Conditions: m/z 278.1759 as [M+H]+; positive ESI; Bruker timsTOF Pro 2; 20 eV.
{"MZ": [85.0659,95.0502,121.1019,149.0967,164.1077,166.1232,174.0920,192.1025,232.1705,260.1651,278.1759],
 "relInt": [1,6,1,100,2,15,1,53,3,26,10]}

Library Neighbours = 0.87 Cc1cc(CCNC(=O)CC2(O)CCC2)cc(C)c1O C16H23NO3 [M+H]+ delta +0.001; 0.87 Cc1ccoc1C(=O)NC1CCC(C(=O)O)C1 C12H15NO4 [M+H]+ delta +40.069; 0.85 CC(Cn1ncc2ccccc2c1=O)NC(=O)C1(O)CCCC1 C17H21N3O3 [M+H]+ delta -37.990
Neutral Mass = 277.1678
Candidate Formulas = C9H23N7OS (+0.5 ppm), C16H23NO3 (+3.0 ppm), C14H25F2NS (+3.8 ppm); 9 CHNOPSFCl formulas within 10 ppm
Formula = C16H23NO3
Fragments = 260.1651 C16H22NO2+; 192.1025 C11H14NO2+; 149.0967 C10H13O+
Rdbe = 6
Groups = amide, phenol, alcohol, benzene ring
Smiles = c1c(CCNC(=O)C2(O)CCCC2)cc(C)c(O)c1C
